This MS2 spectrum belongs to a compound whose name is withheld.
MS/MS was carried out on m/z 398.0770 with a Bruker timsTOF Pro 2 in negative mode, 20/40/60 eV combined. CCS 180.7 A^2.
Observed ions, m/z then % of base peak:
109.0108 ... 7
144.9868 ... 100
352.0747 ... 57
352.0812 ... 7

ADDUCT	[M+HCOO]-
NEUTRAL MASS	353.0806
PRECURSOR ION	C16H17ClF4NO4-
FRAGMENTS	352.0747 C15H15ClF4NO2-, 144.9868 C6H3ClFO-
NEUTRAL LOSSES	CH2O2 (formic acid from the adduct) to 352.0747
FORMULA	C15H16ClF4NO2
RDBE	6
GROUPS	amide, benzene ring, trifluoromethyl, aryl fluoride, aryl chloride
NAME	2-(2-chloro-4-fluorophenoxy)-N-[2-(trifluoromethyl)cyclohexyl]acetamide
SMILES	O=C(COc1ccc(F)cc1Cl)NC1CCCCC1C(F)(F)F
